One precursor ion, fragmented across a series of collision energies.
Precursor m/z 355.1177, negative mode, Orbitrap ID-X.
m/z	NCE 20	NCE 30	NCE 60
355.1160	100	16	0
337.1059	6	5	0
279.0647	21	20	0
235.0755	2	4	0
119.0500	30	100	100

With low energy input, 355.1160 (C20H19O6-) is the prominent product ion; with high energy input, 119.0500 (C8H7O-) is.
Identify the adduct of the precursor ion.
[M-H]-
Annotate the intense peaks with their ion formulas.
279.0647 C17H11O4-; 119.0500 C8H7O-
Which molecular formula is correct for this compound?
C20H20O6
Propose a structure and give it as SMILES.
CC(C)(O)C1Oc2cc3c(cc2C1O)C(=O)CC(c1ccc(O)cc1)O3
